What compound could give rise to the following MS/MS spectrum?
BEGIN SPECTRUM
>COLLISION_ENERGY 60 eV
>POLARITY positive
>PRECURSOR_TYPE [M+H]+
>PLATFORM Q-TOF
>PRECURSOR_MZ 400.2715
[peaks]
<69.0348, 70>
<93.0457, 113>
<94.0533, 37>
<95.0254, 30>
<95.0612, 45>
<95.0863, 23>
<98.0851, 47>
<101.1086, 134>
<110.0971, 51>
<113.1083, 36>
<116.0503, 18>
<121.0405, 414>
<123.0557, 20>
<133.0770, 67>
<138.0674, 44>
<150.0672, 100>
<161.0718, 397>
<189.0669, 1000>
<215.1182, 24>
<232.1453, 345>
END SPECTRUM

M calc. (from [M+H]+): 400.2715 - 1.0073 = 399.2642 Da
10 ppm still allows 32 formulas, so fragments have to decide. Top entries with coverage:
C22H33N5O2 +2.0 ppm, 100%
C19H37ClF3N3 +3.5 ppm, 74%
C17H34ClN9 +4.1 ppm, 72%
C20H32F3N5 +8.1 ppm, 96%
Unlike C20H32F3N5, C22H33N5O2 can explain m/z 69.0348, namely as C4H5O+.
Record: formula C22H33N5O2; mass accuracy +2.0 ppm; RDBE 9; chosen by fragment support.
Observed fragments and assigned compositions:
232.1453 C13H18N3O+, loss of C9H16N2O
189.0669 C10H9N2O2+, loss of C12H25N3
161.0718 C9H9N2O+, loss of C13H25N3O
150.0672 C7H8N3O+, loss of C15H26N2O
133.0770 C8H9N2+, loss of C14H25N3O2
121.0405 C6H5N2O+, loss of C16H29N3O
101.1086 C5H13N2+, loss of C17H21N3O2
93.0457 C5H5N2+, loss of C17H29N3O2
69.0348 C4H5O+, loss of C18H29N5O
Structural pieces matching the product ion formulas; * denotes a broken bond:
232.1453 *CC1(C)CCN(C(=O)c2ccnc(N*)c2)CC1
189.0669 *C(=O)c1ccnc(NC(=O)C2CC2)c1
161.0718 *c1ccnc(NC(=O)C2CC2)c1
101.1086 *N1CCN(C)CC1
Pretty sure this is CN1CCN(CC2(C)CCN(C(=O)c3ccnc(NC(=O)C4CC4)c3)CC2)CC1 - formula checks out as C22H33N5O2.
